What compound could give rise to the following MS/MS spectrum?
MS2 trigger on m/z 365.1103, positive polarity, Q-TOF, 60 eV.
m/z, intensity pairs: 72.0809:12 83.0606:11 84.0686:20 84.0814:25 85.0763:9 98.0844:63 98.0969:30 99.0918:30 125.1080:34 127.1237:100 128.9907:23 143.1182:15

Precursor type [M+H]+; M(neutral) = 365.1103 - 1.0073 = 364.1030 Da.
Of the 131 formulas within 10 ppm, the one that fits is C15H22ClFN2O3S (+1.8 ppm, RDBE 5).
The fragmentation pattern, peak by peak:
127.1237 C7H15N2+, loss of C8H8ClFO3S
125.1080 C7H13N2+, loss of C8H10ClFO3S
99.0918 C5H11N2+, loss of C10H12ClFO3S
98.0969 C6H12N+, loss of C9H11ClFNO3S
98.0844 C5H10N2+, loss of C10H13ClFO3S
Cleaved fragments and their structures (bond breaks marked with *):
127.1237 *CN1CCN(*)CC1CC
125.1080 *CN1CCN(*)CC1CC
Best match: 1-[4-(2-chloro-5-fluorobenzenesulfonyl)-2-ethylpiperazin-1-yl]propan-2-ol (C15H22ClFN2O3S), SMILES CCC1CN(S(=O)(=O)c2cc(F)ccc2Cl)CCN1CC(C)O
